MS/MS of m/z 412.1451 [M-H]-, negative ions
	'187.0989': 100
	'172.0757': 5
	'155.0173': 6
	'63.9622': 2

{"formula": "C20H23N5O3S", "smiles": "Cc1cc(C)n(-c2ccc(NC(=O)NCCS(=O)(=O)Cc3ccccc3)cn2)n1", "instrument": "Bruker timsTOF Pro 2", "collision_energy": "40 eV", "ccs": "202.5"}
